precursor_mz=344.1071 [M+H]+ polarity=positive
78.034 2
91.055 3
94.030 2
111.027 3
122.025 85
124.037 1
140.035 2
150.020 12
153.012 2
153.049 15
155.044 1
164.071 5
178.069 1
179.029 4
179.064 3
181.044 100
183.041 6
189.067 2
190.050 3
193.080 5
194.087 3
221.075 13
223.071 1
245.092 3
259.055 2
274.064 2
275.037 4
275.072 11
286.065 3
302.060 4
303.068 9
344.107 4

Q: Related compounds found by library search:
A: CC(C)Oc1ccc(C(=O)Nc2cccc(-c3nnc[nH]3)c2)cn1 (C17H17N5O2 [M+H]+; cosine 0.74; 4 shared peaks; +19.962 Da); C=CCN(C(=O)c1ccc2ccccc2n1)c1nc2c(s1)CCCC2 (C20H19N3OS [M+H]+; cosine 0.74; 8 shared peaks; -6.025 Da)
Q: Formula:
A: C17H17N3O3S
Q: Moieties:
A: carboxylic acid; amide; pyridine; thiazole
Q: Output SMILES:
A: C=CCN(C(=O)c1ccc(C(=O)O)cn1)c1nc2c(s1)CCCC2
Q: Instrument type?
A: Bruker timsTOF Pro 2
Q: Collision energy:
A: 40 eV
Q: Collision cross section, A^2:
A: 181.2
